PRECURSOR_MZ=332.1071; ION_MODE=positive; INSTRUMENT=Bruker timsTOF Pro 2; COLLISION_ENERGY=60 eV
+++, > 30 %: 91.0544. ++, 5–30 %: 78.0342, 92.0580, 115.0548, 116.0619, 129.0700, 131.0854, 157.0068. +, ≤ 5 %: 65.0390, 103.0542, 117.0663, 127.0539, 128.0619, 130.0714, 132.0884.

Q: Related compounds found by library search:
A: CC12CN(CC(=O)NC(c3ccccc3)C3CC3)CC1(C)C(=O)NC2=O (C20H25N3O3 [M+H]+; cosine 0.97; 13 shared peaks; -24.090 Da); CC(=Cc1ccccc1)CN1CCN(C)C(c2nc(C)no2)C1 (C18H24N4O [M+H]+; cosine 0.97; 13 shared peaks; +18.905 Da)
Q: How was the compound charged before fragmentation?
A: [M+H]+
Q: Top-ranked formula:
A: C16H17N3O3S
Q: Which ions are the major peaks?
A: 131.0854 C10H11+; 116.0619 C9H8+; 91.0544 C7H7+
Q: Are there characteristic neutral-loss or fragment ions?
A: 91.0544 = benzyl/tropylium
Q: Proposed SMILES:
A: NS(=O)(=O)c1ccc(C(=O)NC2CCc3ccccc3C2)nc1
